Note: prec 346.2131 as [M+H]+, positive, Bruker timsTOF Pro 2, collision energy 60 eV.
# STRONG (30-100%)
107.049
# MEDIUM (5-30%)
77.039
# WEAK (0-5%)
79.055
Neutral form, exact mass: 345.2052
Proposed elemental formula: C19H27N3O3
Precursor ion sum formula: C19H28N3O3+
Fragmentation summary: 107.049 C7H7O+, 77.039 C6H5+
Diagnostic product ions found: 107.049 = hydroxybenzyl, 77.039 = phenyl
Proposed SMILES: CC1CN(C(=O)C2CC2)CCC1NCc1ccc(OCC(N)=O)cc1
